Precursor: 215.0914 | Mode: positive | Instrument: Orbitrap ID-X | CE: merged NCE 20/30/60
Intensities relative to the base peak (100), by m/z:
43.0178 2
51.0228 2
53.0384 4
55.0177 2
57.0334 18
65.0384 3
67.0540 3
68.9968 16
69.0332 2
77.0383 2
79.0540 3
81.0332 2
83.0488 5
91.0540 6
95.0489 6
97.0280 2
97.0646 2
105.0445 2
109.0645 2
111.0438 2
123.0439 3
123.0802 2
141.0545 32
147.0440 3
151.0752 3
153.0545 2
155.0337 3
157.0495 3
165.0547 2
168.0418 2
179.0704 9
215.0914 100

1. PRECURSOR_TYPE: [M+H]+
2. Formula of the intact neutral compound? C10H14O5
3. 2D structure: C(O)c1c(OC)cc(=O)oc1C(O)CC
4. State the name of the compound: (-)-annularin C
5. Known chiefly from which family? Annulatascaceae
